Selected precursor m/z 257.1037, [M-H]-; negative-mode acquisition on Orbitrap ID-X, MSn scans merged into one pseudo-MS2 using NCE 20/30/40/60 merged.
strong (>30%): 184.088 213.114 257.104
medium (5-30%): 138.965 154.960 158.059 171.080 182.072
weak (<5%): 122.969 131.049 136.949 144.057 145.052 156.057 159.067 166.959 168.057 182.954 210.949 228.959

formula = C13H14N4O2
fragments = 213.114 C12H13N4-, 184.088 C11H10N3-, 182.072 C11H8N3-, 171.080 C10H9N3-, 158.059 C8H6N4-
smiles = O=C(O)C1CCN(c2ccc3nccnc3n2)CC1
